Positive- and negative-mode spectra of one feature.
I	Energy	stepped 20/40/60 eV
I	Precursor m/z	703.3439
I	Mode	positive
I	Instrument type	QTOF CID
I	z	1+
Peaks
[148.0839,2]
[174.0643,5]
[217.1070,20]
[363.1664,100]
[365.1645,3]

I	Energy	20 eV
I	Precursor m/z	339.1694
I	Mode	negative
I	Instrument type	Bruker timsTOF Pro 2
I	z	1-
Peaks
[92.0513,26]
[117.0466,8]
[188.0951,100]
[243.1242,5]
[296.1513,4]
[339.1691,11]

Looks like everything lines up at 340.1773 from 703.3439 as [2M+Na]+; 340.1767 from 339.1694 as [M-H]- neutral.
{"formula": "C16H20N8O", "fragments": "from the [M-H]- precursor, 188.0951 C9H10N5-, 92.0513 C6H6N-", "smiles": "CC(NC(=O)NCCCn1cccn1)c1nnnn1-c1ccccc1"}
